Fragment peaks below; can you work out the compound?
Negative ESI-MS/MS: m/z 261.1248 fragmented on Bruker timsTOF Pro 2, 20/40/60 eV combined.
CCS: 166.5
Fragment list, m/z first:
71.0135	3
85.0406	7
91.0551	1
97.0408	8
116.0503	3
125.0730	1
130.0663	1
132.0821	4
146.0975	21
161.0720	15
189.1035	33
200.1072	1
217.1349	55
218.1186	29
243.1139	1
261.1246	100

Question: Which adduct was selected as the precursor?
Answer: [M-H]-
Question: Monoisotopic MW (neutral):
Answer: 262.1317
Question: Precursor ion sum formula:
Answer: C14H17N2O3-
Question: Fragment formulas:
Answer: 218.1186 C13H16NO2-, 217.1349 C13H17N2O-, 189.1035 C11H13N2O-, 161.0720 C9H9N2O-, 146.0975 C10H12N-
Question: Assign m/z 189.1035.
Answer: C11H13N2O-
Question: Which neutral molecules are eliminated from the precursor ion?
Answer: CHNO (isocyanic acid) to 218.1186, CO2 (carbon dioxide) to 217.1349
Question: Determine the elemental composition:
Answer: C14H18N2O3
Question: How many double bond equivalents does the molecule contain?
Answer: 7
Question: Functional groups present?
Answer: carboxylic acid, lactam, tertiary amine, benzene ring, piperazine
Question: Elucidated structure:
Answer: Cc1ccccc1C1C(=O)NCCN1CCC(=O)O
